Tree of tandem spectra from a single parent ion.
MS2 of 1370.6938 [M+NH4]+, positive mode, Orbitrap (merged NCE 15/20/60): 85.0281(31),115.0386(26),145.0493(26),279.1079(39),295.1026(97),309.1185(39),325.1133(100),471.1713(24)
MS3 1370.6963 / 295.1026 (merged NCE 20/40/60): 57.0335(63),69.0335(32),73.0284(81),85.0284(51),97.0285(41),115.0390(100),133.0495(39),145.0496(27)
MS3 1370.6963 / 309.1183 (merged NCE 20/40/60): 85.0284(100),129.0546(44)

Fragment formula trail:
C64H108NO30+, minus C53H89NO21 gives C11H19O9+
C64H108NO30+, minus C52H87NO21 gives C12H21O9+
1. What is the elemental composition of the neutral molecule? C64H104O30
2. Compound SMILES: CC1OC(OC2CCC3(C)C(CCC4(C)C3CC=C3C5CC(C)(C)CCC5(C(=O)OC5OC(CO)C(OC6OCC(OC7OCC(O)C(O)C7O)C(O)C6O)C(O)C5O)CCC34C)C2(C)C)C(O)C(O)C1OC1OC(CO)C(O)C(OC2OC(CO)C(O)C(O)C2O)C1O
